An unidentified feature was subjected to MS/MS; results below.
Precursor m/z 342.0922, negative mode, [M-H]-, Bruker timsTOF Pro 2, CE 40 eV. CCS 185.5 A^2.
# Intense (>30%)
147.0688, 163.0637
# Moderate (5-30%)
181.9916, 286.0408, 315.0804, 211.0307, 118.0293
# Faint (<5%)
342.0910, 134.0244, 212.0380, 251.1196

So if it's [M-H]-, the molecule itself is 342.0922 + 1.0073 = 343.0995 Da.
Formula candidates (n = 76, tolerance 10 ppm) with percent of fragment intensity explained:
C9H19ClFN7O2S +0.4 ppm, 85%
C11H16F3N3O6 +1.0 ppm, 88%
C17H17N3O3S +1.2 ppm, 99%
C15H22NO4PS -3.6 ppm, 82%
Of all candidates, C17H17N3O3S explains the product ions best (+1.2 ppm, RDBE 11).
Subformula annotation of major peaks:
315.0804 C16H15N2O3S-, loss of hydrogen cyanide (CHN)
181.9916 C7H4NO3S-, loss of C10H12N2
147.0688 C9H9NO-, loss of C8H7N2O2S
118.0293 C7H4NO-, loss of C10H12N2O2S
Candidate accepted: CCC(=O)Nc1ccc(S(=O)(=O)Nc2ccc(CC#N)cc2)cc1, C17H17N3O3S.
